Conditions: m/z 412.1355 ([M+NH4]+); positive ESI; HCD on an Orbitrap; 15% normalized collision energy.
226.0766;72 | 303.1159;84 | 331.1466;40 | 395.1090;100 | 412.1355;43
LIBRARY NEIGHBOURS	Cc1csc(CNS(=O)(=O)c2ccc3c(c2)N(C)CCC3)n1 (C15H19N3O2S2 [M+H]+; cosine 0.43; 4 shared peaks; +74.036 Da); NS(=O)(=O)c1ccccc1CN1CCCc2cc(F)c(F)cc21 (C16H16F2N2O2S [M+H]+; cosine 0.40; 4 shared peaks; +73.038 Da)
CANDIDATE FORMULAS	C15H18ClF3N4O3 (-0.7 ppm), C13H14F4N6O4 (+1.0 ppm), C18H22N2O4S2 (-1.1 ppm), C14H25ClF2O6S (-3.0 ppm), C18H25ClF2OS2 (+3.4 ppm); 90 CHNOPSFCl formulas within 5 ppm
FORMULA	C18H22N2O4S2
FRAGMENTS	395.1090 C18H23N2O4S2+, 331.1466 C18H23N2O2S+, 303.1159 C16H19N2O2S+, 226.0766 C10H14N2O2S+
NEUTRAL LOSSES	H3N (ammonia from the adduct) to 395.1090
SMILES	Cc1ccc(N2CCCS2(=O)=O)cc1NS(=O)(=O)CCc1ccccc1
